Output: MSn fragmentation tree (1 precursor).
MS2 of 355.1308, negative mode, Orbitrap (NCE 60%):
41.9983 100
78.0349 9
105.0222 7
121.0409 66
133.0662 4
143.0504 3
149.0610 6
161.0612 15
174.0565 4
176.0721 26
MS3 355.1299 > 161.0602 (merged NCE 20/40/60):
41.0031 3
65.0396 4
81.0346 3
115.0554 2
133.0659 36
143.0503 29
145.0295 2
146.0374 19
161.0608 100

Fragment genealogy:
C19H19N2O5- -(C9H10N2O3)-> C10H9O2-
ADDUCT	[M-H]-
FORMULA	C19H20N2O5
SMILES	c1ccc(C(=O)NCc2cc3c(cc2OCC)CC(C)O3)nc1C(=O)O
